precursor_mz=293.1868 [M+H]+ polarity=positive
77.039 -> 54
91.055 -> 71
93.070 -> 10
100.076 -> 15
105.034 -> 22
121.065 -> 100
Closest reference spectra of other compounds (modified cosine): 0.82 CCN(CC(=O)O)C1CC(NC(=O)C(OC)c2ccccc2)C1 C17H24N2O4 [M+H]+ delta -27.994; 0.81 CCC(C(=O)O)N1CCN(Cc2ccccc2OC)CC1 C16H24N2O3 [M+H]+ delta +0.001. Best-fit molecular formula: C16H24N2O3. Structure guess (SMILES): c1ccccc1C(OC)C(=O)N(C)CCN1CCOCC1. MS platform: Bruker timsTOF Pro 2. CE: 60 eV. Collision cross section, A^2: 167.0.
